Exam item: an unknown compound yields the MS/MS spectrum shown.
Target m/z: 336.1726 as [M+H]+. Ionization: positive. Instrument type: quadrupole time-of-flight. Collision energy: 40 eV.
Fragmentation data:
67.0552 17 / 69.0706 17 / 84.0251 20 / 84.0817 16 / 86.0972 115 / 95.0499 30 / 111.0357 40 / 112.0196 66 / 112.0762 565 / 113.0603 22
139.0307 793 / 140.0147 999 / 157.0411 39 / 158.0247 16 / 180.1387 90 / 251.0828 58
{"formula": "C17H22FN3O3", "smiles": "c1(O)ncc(F)cc1C(=O)NC1CCC(C(=O)N2CCCCC2)C1"}
